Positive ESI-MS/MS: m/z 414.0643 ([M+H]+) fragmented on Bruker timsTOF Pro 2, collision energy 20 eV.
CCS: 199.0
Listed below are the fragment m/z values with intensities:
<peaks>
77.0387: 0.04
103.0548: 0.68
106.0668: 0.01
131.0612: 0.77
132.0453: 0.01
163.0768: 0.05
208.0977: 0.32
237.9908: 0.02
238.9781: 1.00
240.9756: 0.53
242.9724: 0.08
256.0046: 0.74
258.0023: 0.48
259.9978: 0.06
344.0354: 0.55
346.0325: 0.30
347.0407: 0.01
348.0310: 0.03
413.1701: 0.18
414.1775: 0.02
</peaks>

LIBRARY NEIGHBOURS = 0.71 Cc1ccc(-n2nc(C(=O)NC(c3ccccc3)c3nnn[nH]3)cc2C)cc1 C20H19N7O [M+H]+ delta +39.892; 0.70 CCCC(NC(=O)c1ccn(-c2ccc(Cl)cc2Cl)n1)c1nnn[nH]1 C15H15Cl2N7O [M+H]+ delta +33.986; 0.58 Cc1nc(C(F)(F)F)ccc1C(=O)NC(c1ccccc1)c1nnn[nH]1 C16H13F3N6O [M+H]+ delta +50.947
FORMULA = C18H13Cl2N7O
FRAGMENTS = 344.0354 C17H12Cl2N3O+, 256.0046 C10H8Cl2N3O+, 238.9781 C10H5Cl2N2O+
SMILES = O=C(NC(c1ccccc1)c1nn[nH]n1)c1ccn(-c2ccc(Cl)cc2Cl)n1
